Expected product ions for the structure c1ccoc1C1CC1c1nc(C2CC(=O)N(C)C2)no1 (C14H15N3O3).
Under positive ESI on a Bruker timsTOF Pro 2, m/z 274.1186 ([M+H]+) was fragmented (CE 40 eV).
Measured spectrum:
strong (>30%): 77.0396 [C6H5+] 79.0550 [C6H7+] 98.0609 [C5H8NO+] 98.0722 [C4H8N3+] 107.0501 [C7H7O+] 135.0450 140.0828 [C6H10N3O+]
medium (5-30%): 95.0613 [C5H7N2+] 123.0560 [C6H7N2O+] 124.0514 [C5H6N3O+] 136.0876 [C7H10N3+] 186.1031 [C11H12N3+]
Collision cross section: 171.6
